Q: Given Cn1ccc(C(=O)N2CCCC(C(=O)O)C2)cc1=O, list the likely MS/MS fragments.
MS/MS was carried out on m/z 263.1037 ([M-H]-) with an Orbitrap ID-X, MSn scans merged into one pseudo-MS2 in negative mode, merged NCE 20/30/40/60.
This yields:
mz[64.019] = 45 = C4H2N-
mz[66.035] = 22 = C4H4N-
mz[80.027] = 80 = C5H4O-
mz[80.050] = 358 = C5H6N-
mz[81.034] = 37 = C5H5O-
mz[92.014] = 30 = C5H2NO-
mz[93.022] = 22 = C5H3NO-
mz[108.045] = 1000 = C6H6NO-
mz[164.059] = 47 = C8H8N2O2-
mz[177.103] = 28 = C10H13N2O-
mz[219.113] = 686 = C12H15N2O2-
mz[263.103] = 350 = C13H15N2O4-
